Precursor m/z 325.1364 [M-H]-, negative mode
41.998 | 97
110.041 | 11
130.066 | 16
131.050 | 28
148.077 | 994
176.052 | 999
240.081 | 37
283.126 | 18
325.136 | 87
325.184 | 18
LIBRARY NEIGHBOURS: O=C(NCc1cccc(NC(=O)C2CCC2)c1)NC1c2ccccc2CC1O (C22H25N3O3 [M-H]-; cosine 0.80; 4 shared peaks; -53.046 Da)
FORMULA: C19H19FN2O2
FRAGMENTS: 176.052 C10H7FNO-, 148.077 C9H10NO-, 41.998 CNO-
DIAGNOSTIC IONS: 41.998 = cyanate
SMILES: O=C(CCc1ccccc1)NC1CC(=O)N(c2ccc(F)cc2)C1
INSTRUMENT: Orbitrap ID-X
COLLISION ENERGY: NCE 30%
